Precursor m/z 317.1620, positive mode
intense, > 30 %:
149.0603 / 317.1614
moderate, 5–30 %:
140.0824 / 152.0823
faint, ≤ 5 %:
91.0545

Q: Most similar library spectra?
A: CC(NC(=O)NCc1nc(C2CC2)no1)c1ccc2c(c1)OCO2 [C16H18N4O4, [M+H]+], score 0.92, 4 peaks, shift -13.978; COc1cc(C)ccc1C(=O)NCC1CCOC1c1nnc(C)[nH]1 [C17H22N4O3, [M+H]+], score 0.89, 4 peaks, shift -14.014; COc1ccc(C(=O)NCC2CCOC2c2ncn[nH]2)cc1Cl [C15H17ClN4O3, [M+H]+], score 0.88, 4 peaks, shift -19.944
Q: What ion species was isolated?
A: [M+H]+
Q: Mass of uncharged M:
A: 316.1535
Q: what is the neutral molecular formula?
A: C16H20N4O3
Q: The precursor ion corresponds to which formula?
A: C16H21N4O3+
Q: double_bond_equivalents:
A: 9
Q: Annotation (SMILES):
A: c1(C2OCCC2CNC(=O)c2cccc(OC)c2C)ncn[nH]1
Q: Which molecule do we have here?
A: 3-methoxy-2-methyl-N-{[(2S,3S)-2-(1H-1,2,4-triazol-5-yl)oxolan-3-yl]methyl}benzamide
Q: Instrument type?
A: Bruker timsTOF Pro 2
Q: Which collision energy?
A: 20 eV
Q: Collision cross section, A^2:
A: 175.4
